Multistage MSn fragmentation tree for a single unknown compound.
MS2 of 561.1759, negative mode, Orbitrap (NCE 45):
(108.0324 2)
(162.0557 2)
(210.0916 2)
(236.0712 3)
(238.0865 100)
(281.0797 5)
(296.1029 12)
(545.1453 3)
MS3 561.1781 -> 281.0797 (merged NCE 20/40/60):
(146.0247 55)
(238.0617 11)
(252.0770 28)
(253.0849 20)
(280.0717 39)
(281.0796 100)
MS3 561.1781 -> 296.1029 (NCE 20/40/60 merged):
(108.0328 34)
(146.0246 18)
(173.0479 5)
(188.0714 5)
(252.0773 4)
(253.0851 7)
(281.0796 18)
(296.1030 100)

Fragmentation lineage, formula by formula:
C32H25N4O6- -(C16H11NO3)-> C16H14N3O3-
Question: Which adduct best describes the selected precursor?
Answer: [M-H]-
Question: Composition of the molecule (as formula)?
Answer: C32H26N4O6
Question: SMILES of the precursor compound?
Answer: COc1cc2nccc(Oc3ccc(NC(=O)c4cc5c(n(-c6ccccc6)c4=O)CCCC5=O)nc3)c2cc1OC
